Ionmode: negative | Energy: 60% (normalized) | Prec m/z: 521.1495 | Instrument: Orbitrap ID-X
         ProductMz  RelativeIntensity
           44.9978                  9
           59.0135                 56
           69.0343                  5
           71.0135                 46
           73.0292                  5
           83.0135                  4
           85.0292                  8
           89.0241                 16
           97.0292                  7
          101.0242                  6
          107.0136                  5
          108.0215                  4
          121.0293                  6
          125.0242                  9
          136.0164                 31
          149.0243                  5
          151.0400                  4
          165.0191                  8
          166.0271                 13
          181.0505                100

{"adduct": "[M+HCOO]-", "neutral_mass": "476.1530", "candidate_formulas": "C17H32Cl2FN4O4P (-2.0 ppm), C26H25N2O5P (+2.5 ppm), C20H28O13 (-3.6 ppm); 183 CHNOPSFCl formulas within 5 ppm", "formula": "C20H28O13", "class": "Organooxygen compounds / Carbohydrates and carbohydrate conjugates", "name": "Primeverin", "smiles": "COC(=O)c1ccc(OC)cc1OC1OC(COC2OCC(O)C(O)C2O)C(O)C(O)C1O"}
